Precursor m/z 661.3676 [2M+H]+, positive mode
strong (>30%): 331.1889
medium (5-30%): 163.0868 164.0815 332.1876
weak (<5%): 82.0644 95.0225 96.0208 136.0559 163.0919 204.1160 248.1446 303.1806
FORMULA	C16H22N6O2
PRECURSOR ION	C32H45N12O4+
FRAGMENTS	331.1889 C16H23N6O2+, 164.0815 C8H10N3O+, 163.0868 C9H11N2O+
SMILES	O=C(c1ccn(C2CCCC2)n1)N1CCC(O)(Cn2ccnn2)C1
INSTRUMENT	Bruker timsTOF Pro 2
COLLISION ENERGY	20/40/60 eV combined
